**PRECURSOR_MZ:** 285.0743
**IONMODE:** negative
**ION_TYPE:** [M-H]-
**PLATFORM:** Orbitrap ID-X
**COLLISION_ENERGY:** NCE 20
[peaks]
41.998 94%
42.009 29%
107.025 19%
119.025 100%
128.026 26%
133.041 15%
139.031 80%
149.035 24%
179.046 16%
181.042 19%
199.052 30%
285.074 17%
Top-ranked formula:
C9H11FN6O4
Which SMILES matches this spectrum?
[N-]=[N+]=NC1C(CO)OC(n2cc(F)c(N)nc2=O)C1O
